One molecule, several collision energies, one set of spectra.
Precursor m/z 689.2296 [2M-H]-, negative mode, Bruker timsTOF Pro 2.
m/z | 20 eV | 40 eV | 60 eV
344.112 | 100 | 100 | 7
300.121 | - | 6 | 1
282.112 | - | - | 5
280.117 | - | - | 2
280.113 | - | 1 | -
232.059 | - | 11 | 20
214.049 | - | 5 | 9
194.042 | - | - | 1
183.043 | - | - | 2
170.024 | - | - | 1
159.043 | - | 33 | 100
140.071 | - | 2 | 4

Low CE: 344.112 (C16H17F3NO4-) most intense. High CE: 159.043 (C8H6F3-) most intense.
FRAGMENTS: 344.112 C16H17F3NO4-; 232.059 C10H9F3NO2-; 159.043 C8H6F3-
FORMULA: C16H18F3NO4
SMILES: O=C(O)CN(Cc1ccc(C(F)(F)F)cc1)C(=O)C1CCCOC1
